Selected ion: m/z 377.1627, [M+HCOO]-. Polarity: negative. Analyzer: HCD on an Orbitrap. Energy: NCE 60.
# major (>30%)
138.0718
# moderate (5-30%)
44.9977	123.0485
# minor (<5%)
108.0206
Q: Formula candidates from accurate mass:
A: C13H26F2O7 (-0.5 ppm), C17H21FN4O2 (-1.1 ppm), C9H23ClF2N8O (-1.9 ppm), C16H28O5S (-3.8 ppm), C11H27Cl2FN6 (-4.0 ppm); 23 CHNOPSFCl formulas within 5 ppm
Q: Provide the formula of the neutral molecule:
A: C17H21FN4O2
Q: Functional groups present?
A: urea; benzene ring; pyrazole; aryl fluoride
Q: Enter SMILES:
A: CCc1ccc(NC(=O)Nc2cnn(CC3CCCO3)c2)cc1F
